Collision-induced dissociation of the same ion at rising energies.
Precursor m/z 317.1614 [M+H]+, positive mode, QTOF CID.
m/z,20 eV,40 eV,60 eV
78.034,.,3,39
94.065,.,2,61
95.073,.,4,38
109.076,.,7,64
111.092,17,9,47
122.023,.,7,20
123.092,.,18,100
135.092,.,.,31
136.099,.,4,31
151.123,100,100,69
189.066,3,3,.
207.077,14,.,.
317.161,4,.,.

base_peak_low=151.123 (C9H15N2+); base_peak_high=123.092 (C7H11N2+)
Which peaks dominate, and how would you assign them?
207.077 C10H11N2O3+; 151.123 C9H15N2+; 136.099 C8H12N2+; 135.092 C8H11N2+; 123.092 C7H11N2+; 122.023 C6H4NO2+; 111.092 C6H11N2+; 109.076 C6H9N2+
Which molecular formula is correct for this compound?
C16H20N4O3
Output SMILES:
CCC(NC(=O)c1cccc(C(=O)O)n1)c1c(C)nn(C)c1C
